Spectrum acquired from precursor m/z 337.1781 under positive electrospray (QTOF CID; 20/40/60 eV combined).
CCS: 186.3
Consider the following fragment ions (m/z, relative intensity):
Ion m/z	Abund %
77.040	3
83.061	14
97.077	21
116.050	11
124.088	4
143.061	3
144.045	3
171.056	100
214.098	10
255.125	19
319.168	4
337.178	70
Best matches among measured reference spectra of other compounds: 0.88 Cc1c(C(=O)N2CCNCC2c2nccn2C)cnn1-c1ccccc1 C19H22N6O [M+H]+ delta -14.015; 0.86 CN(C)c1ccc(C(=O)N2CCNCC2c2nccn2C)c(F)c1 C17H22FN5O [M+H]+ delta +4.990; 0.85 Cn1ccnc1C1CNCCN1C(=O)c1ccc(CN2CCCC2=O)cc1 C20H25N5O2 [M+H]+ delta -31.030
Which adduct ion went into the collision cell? [M+H]+
Formulas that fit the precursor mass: C12H25ClF4N4 (+1.3 ppm), C18H20N6O (+2.9 ppm), C17H30ClFOS (+5.4 ppm), C15H24N6OS (-7.2 ppm); 39 CHNOPSFCl formulas within 10 ppm
Composition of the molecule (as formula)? C18H20N6O
Fragment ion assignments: 255.125 C14H15N4O+, 214.098 C12H12N3O+, 171.056 C10H7N2O+, 97.077 C5H9N2+, 83.061 C4H7N2+
Marker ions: 77.040 = phenyl
Any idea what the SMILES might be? Cn1ccnc1C1CNCCN1C(=O)c1cnn(-c2ccccc2)c1
Identify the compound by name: 2-(1-methyl-1H-imidazol-2-yl)-1-(1-phenyl-1H-pyrazole-4-carbonyl)piperazine
